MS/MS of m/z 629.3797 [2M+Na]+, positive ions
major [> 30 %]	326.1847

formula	C17H25N3O2
fragments	326.1847 C17H25N3NaO2+
instrument	Bruker timsTOF Pro 2
collision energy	20 eV
ccs	260.1
